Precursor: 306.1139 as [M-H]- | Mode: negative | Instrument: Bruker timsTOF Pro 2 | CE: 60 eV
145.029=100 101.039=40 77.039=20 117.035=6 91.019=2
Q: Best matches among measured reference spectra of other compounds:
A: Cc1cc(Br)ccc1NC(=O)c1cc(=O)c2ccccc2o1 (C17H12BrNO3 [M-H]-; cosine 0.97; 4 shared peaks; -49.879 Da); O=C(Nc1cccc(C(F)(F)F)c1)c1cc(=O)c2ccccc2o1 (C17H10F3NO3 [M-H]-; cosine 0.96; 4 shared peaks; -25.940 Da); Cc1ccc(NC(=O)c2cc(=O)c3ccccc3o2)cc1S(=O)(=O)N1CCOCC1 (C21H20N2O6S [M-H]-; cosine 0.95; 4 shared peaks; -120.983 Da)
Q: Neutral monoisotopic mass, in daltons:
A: 307.1208
Q: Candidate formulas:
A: C11H19ClFN5O2 (+0.1 ppm), C19H17NO3 (+1.1 ppm), C7H20F2N5O4P (-3.0 ppm), C14H26ClNS2 (+5.4 ppm), C12H22FN3OS2 (+7.6 ppm); 37 CHNOPSFCl formulas within 10 ppm
Q: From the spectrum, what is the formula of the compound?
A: C19H17NO3
Q: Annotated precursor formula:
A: C19H16NO3-
Q: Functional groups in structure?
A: amide, benzene ring
Q: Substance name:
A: N-(2-ethyl-6-methylphenyl)-4-oxo-4H-chromene-2-carboxamide
Q: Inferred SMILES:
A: CCc1cccc(C)c1NC(=O)c1cc(=O)c2ccccc2o1
